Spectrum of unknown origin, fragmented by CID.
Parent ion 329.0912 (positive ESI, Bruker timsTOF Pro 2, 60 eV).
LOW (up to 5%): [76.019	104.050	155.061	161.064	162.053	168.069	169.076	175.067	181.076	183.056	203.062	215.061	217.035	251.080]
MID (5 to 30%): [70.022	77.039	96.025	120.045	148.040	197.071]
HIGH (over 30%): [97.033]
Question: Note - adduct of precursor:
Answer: [M+H]+
Question: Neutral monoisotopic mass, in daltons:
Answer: 328.0835
Question: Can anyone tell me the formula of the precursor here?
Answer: C15H13F4N2O2+
Question: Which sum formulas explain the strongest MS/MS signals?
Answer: 197.071 C12H9N2O+, 148.040 C8H6NO2+, 97.033 C5H4FN+
Question: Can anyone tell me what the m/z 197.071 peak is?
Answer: C12H9N2O+
Question: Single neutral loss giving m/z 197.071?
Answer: C3H4F4O
Question: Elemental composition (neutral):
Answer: C15H12F4N2O2
Question: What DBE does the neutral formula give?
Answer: 9
Question: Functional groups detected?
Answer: amide; methoxy; benzene ring; pyridine; trifluoromethyl; aryl fluoride
Question: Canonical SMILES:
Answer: COc1ccccc1N(CC(F)(F)F)C(=O)c1ccncc1F
Question: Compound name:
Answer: 3-fluoro-N-(2-methoxyphenyl)-N-(2,2,2-trifluoroethyl)pyridine-4-carboxamide
